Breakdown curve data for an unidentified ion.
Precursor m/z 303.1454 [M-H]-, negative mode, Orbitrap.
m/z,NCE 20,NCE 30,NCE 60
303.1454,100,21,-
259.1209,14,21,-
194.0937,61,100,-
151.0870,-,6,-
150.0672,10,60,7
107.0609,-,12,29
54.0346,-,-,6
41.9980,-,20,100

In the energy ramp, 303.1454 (C15H19N4O3-) starts as the base peak and 41.9980 (CNO-) ends as it.
FRAGMENTS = 194.0937 C9H12N3O2-; 150.0672 C7H8N3O-; 107.0609 C6H7N2-; 41.9980 CNO-
FORMULA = C15H20N4O3
SMILES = Cc1noc(C)c1CNC(=O)c1n[nH]c2c1CC(C)OC2C
